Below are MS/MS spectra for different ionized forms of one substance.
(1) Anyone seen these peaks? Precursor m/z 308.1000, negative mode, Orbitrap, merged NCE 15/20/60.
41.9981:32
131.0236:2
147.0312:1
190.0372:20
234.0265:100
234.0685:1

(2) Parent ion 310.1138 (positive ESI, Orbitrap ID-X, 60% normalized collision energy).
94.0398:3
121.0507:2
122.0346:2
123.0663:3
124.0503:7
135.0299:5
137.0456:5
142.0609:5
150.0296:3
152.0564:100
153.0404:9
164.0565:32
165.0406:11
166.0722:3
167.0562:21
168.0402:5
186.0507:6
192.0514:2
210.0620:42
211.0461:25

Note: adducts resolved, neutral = 309.1073 from 308.1000 as [M-H]-; 309.1065 from 310.1138 as [M+H]+.
{"formula": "C12H15N5O5", "fragments": "from the [M-H]- precursor, 234.0265 C8H4N5O4-; 190.0372 C7H4N5O2-; 41.9981 CNO-", "smiles": "CC(C)(C)OC(=O)Nc1nc(=O)c2ncn(CC(=O)O)c2[nH]1"}
